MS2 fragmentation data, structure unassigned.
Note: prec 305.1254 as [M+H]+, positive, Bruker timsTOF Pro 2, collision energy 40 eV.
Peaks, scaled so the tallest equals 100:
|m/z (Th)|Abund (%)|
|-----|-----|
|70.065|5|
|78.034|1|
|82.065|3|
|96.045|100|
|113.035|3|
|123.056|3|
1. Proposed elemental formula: C14H16N4O4
2. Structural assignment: Cc1nn(CC(=O)N2CCC(Oc3ccncc3)C2)c(=O)o1
